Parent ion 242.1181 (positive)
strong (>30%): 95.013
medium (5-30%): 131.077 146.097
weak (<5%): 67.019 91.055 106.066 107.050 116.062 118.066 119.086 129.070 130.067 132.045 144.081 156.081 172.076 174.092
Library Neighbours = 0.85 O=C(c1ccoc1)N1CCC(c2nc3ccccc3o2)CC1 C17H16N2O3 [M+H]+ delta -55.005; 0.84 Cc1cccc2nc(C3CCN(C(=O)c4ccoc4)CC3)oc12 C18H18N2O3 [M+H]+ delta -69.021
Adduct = [M+H]+
Neutral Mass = 241.1103
Candidate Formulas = C15H15NO2 (+2.3 ppm), C12H16FNO3 (-2.5 ppm), C10H16ClN5 (+5.8 ppm), C9H17F2NO4 (-7.2 ppm), C10H15F4NO (+7.7 ppm); 13 CHNOPSFCl formulas within 10 ppm
Formula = C15H15NO2
Smiles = c12c(cccc1NC(=O)c1ccoc1)CCCC2
Name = N-(5,6,7,8-tetrahydronaphthalen-1-yl)furan-3-carboxamide
Instrument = Bruker timsTOF Pro 2
Collision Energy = 40 eV
Ccs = 154.4
